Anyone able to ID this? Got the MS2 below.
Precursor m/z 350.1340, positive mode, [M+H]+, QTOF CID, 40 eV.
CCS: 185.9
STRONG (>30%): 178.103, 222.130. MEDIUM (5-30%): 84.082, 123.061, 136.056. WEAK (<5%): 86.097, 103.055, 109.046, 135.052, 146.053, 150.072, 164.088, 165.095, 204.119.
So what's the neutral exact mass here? 349.1260. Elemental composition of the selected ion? C17H21FN3O2S+. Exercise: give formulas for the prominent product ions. 222.130 C13H17FNO+; 178.103 C11H13FN+; 164.088 C10H11FN+; 136.056 C8H7FN+; 123.061 C8H8F+; 109.046 C7H6F+; 84.082 C5H10N+. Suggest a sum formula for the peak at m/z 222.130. C13H17FNO+. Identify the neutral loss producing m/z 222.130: C4H4N2OS. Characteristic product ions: 109.046 = fluorobenzyl. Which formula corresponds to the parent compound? C17H20FN3O2S. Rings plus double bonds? 9. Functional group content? amide, tertiary amine, benzene ring, morpholine, thiazole, aryl fluoride. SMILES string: c1cnc(NC(=O)C(C)N2CC(C)OC(c3ccc(F)cc3)C2)s1. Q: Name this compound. 2-[2-(4-fluorophenyl)-6-methylmorpholin-4-yl]-N-(1,3-thiazol-2-yl)propanamide.
